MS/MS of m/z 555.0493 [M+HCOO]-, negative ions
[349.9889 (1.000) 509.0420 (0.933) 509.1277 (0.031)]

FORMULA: C18H19IN6O4
FRAGMENTS: 509.0420 C18H18IN6O4-
NEUTRAL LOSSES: CH2O2 (formic acid from the adduct) to 509.0420
RDBE: 12
CLASS: Purine nucleosides
NAME: Ib-meca
SMILES: CNC(=O)C1OC(n2cnc3c(NCc4cccc(I)c4)ncnc32)C(O)C1O
INSTRUMENT: Orbitrap ID-X
COLLISION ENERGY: NCE 15%
